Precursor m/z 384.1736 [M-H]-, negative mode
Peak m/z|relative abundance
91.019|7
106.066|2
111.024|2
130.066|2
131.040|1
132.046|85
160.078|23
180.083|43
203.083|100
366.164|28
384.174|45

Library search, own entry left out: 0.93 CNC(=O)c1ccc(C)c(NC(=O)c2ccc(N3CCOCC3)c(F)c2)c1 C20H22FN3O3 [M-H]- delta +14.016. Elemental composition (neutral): C21H24FN3O3. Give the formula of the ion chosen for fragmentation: C21H23FN3O3-. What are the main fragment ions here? 366.164 C21H21FN3O2-, 203.083 C11H11N2O2-, 180.083 C10H11FNO-, 132.046 C8H6NO-. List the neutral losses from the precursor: H2O (water) to 366.164. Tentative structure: O=C(Nc1cc(C(=O)NCC)ccc1C)c1cc(F)cc(N2CCOCC2)c1. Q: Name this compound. N-[5-(ethylcarbamoyl)-2-methylphenyl]-3-fluoro-5-(morpholin-4-yl)benzamide. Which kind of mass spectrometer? Bruker timsTOF Pro 2. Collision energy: 40 eV. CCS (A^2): 204.1.
